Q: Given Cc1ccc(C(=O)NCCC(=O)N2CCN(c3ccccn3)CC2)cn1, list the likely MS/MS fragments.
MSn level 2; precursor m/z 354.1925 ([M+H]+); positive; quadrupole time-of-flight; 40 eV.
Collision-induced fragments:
92.0497:14[C6H6N+] 98.0604:3[C5H8NO+] 120.0448:100[C7H6NO+] 121.0764:38[C7H9N2+] 137.0708:5[C7H9N2O+] 147.0924:8[C9H11N2+] 149.0716:10[C8H9N2O+] 164.1186:22[C9H14N3+] 191.0818:5[C10H11N2O2+] 218.1293:8[C12H16N3O+]
CCS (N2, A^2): 179.2
